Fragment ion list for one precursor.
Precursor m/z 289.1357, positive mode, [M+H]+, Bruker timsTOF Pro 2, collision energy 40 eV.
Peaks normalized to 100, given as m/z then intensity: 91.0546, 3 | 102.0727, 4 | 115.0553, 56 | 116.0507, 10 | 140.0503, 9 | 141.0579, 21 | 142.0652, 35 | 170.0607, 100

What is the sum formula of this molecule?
C16H17FN2O2
Top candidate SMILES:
N#CC1(c2ccc(C(=O)N3CC(F)CC3CO)cc2)CC1
